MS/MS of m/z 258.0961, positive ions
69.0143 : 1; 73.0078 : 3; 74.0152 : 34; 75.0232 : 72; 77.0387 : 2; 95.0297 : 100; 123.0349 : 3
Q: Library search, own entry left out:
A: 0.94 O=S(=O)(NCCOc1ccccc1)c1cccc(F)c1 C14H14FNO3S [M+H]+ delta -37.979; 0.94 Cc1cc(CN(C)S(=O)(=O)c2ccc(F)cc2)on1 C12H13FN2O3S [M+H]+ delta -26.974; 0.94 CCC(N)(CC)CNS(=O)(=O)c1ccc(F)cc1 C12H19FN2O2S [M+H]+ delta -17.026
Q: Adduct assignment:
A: [M+H-NH3]+
Q: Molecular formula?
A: C12H19FN2O2S
Q: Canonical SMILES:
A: CCC(N)(CC)CNS(=O)(=O)c1cccc(F)c1
Q: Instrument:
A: Bruker timsTOF Pro 2
Q: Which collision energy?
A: 60 eV
Q: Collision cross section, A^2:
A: 154.8
